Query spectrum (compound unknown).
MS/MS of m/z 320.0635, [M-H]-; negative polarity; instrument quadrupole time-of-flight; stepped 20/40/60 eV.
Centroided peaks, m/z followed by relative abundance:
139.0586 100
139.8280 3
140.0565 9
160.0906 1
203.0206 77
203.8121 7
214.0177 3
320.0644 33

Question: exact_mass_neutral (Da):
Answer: 321.0705
Question: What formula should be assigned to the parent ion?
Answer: C12H18NO5S2-
Question: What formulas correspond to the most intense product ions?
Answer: 203.0206 C8H11O2S2-; 139.0586 C8H11S-
Question: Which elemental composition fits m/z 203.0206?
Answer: C8H11O2S2-
Question: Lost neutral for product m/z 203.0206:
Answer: C4H7NO3
Question: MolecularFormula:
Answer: C12H19NO5S2
Question: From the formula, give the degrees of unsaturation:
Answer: 4
Question: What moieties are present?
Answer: carboxylic acid; alcohol; sulfonamide; thiophene
Question: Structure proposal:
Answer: CC(O)C(NS(=O)(=O)c1ccc(C(C)(C)C)s1)C(=O)O
